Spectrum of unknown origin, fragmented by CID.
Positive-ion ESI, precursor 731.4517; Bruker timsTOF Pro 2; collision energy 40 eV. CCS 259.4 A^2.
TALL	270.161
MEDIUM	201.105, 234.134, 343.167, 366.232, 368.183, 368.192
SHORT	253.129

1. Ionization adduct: [2M+H]+
2. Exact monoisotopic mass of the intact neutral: 365.2216
3. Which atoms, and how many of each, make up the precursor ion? C42H55N10O2+
4. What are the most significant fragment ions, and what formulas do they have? 366.232 C21H28N5O+, 270.161 C16H20N3O+
5. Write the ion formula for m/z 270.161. C16H20N3O+
6. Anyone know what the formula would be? C21H27N5O
7. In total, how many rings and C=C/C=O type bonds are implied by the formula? 11
8. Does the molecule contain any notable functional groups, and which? urea, benzene ring, indole, pyrrolidine, pyrazole
9. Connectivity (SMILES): N(CCc1c[nH]c2cccc(C)c12)C(=O)N1CCCC1c1c(C)n[nH]c1C
